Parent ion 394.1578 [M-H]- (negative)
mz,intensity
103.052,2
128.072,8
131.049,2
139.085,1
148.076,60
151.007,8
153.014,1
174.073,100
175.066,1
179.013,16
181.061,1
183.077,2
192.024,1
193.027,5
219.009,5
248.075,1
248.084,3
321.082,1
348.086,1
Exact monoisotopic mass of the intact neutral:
395.1645
Top-ranked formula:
C22H22FN3O3
In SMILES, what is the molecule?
Cc1cnn(-c2ccc(C(C)NC(=O)CCc3ccc(C(=O)O)cc3)cc2F)c1
MS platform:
Bruker timsTOF Pro 2
Energy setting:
40 eV
CCS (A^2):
198.1
